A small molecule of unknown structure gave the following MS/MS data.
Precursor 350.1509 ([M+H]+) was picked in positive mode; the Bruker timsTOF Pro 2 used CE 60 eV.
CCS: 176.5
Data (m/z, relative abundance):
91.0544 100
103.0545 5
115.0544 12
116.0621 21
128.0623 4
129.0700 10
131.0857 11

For [M+H]+ the neutral molecule weighs 350.1509 - 1.0073 = 349.1436.
Accurate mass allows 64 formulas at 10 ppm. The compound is C20H19N3O3 (+2.8 ppm, 13 rings plus double bonds).
Assign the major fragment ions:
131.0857 C10H11+, loss of C10H9N3O3
129.0700 C10H9+, loss of C10H11N3O3
116.0621 C9H8+, loss of C11H12N3O3
115.0544 C9H7+, loss of C11H13N3O3
91.0544 C7H7+, loss of C13H13N3O3; benzyl/tropylium
Portions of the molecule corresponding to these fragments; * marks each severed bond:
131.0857 *C(c1ccccc1)C1CC1
129.0700 *C(c1ccccc1)C1CC1
91.0544 *C(*)c1ccccc1
Conclusion: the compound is O=C(COc1ccccc1-c1nnco1)NC(c1ccccc1)C1CC1, formula C20H19N3O3.
